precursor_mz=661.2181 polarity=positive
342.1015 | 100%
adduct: [2M+Na]+
formula: C16H15F2N3O2
rdbe: 10
instrument: Bruker timsTOF Pro 2
collision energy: 40 eV
ccs: 254.8
